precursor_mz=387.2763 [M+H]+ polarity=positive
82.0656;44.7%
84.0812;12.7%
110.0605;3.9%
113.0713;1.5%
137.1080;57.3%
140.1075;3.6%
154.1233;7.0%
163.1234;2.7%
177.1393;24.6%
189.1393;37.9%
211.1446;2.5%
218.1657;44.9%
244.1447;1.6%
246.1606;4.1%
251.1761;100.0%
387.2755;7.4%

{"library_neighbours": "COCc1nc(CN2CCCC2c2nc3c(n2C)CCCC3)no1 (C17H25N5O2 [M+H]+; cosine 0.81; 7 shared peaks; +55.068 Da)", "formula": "C22H34N4O2", "smiles": "Cn1c(C2CCCN2CC(=O)N2CCOC3CCCCC32)nc2c1CCCC2", "instrument": "Bruker timsTOF Pro 2", "collision_energy": "40 eV", "ccs": "199.9"}
